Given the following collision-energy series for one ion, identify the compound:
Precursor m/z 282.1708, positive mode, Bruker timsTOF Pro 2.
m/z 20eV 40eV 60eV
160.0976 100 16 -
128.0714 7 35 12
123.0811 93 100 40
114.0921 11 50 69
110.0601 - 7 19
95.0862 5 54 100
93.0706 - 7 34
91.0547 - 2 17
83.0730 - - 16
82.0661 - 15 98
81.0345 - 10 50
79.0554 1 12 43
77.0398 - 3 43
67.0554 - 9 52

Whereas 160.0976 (C7H14NO3+) is the most intense fragment under gentle conditions, 95.0862 (C7H11+) prevails under harsh ones.
1. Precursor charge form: [M+H]+
2. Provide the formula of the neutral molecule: C15H23NO4
3. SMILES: COCC1(C(=O)O)CCCN1C(=O)C=C1CCCCC1
